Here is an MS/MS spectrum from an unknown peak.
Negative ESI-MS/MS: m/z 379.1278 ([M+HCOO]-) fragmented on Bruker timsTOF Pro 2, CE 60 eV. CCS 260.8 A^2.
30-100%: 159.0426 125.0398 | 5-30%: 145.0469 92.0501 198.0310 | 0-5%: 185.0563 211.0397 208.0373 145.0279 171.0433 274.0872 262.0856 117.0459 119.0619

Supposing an [M+HCOO]- ion, M works out to 379.1278 - 44.9982 = 334.1296 Da.
Mass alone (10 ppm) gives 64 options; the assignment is C18H17F3N2O, error +0.9 ppm, RDBE 10.
Explaining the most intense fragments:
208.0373 C11H5F3N-, loss of C8H13NO3
198.0310 C10H5F3O-, loss of C9H13N2O2
159.0426 C8H6F3-, loss of C11H12N2O3
125.0398 C10H5-, loss of C9H13F3N2O3
92.0501 C6H6N-, loss of C13H12F3NO3
Here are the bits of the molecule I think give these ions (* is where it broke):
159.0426 *C(*)c1cccc(C(F)(F)F)c1
92.0501 *c1ccc(C)nc1
The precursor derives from N-[(6-methylpyridin-3-yl)methyl]-2-[3-(trifluoromethyl)phenyl]cyclopropane-1-carboxamide (C18H17F3N2O), SMILES Cc1ccc(CNC(=O)C2CC2c2cccc(C(F)(F)F)c2)cn1.
